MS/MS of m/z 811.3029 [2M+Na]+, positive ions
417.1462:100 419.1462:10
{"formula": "C19H26N2O5S", "precursor_ion": "C38H52N4NaO10S2+", "instrument": "Bruker timsTOF Pro 2", "collision_energy": "40 eV", "ccs": "283.6"}
